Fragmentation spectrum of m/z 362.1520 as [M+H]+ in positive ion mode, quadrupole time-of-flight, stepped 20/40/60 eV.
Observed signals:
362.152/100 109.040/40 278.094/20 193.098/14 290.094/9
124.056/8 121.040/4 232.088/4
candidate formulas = C18H20FN3O4 (+2.6 ppm), C11H28N3O6PS (+3.0 ppm), C14H19N9OS (+3.9 ppm), C13H29ClFN3OS2 (+6.3 ppm), C15H22ClF2N5O (-9.3 ppm); 77 CHNOPSFCl formulas within 10 ppm
formula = C18H20FN3O4
fragments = 290.094 C14H13FN3O3+, 278.094 C13H13FN3O3+, 232.088 C12H11FN3O+, 124.056 C7H7FN+
smiles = Cc1c(C(=O)NC(C(=O)O)c2ccccc2F)cnn1C1CCOCC1
